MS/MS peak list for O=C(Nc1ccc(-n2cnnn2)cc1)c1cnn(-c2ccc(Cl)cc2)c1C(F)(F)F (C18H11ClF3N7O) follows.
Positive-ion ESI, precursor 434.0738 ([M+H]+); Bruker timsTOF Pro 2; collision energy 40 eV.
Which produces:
strong (>30%): 273.004 [C11H5ClF3N2O+] 117.045
medium (5-30%): 366.053 434.072 [C18H12ClF3N7O+] 346.049 252.999 [C11H4ClF2N2O+] 283.085 238.035 219.036 [C11H5F2N2O+] 90.034 [C6H4N+] 331.087 132.056 318.053 310.073
